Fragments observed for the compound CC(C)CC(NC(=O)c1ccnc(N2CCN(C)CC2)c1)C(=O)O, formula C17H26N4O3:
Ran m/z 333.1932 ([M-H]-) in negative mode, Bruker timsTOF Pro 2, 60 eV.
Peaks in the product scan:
strong at m/z 176.120 [C10H14N3-].
medium at m/z 118.053, 177.128.
weak at m/z 78.035 [C5H4N-], 80.051 [C5H6N-], 82.066 [C5H8N-], 106.068, 132.054.
Collision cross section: 194.2
